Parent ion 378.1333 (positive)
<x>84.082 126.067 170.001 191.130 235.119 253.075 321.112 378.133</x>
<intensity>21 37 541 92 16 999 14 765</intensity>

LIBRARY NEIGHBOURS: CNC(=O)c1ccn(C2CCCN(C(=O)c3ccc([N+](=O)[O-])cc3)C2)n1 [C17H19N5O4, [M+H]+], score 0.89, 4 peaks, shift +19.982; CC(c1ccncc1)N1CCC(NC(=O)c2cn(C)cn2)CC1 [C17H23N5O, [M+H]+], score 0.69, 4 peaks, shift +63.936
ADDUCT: [M+H]+
FORMULA: C17H20ClN5O3
PRECURSOR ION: C17H21ClN5O3+
FRAGMENTS: 253.075 C12H14ClN2O2+; 191.130 C10H15N4+; 170.001 C7H5ClNO2+; 126.067 C5H8N3O+
SMILES: CNC(=O)c1ccn(C2CCCN(C(=O)c3cnc(OC)c(Cl)c3)C2)n1
NAME: 1-[1-(5-chloro-6-methoxypyridine-3-carbonyl)piperidin-3-yl]-N-methyl-1H-pyrazole-3-carboxamide
INSTRUMENT: Bruker timsTOF Pro 2
COLLISION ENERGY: 20 eV
CCS: 190.5
